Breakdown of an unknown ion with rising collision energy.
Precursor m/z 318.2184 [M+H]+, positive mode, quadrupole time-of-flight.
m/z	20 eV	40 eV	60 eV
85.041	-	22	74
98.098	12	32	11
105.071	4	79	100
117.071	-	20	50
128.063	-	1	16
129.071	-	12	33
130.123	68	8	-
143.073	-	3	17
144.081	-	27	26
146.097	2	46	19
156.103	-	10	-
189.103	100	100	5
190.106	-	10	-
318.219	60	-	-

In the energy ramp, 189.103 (C11H13N2O+) starts as the base peak and 105.071 (C8H9+) ends as it.
- Dominant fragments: 189.103 C11H13N2O+; 146.097 C10H12N+; 144.081 C10H10N+; 143.073 C10H9N+; 130.123 C7H16NO+; 129.071 C10H9+; 128.063 C10H8+; 117.071 C9H9+
- Formula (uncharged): C18H27N3O2
- Candidate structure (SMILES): COC1(C)CCN(C(=O)NCC2Cc3ccccc3CN2)CC1
- Compound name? 4-methoxy-4-methyl-N-[(1,2,3,4-tetrahydroisoquinolin-3-yl)methyl]piperidine-1-carboxamide
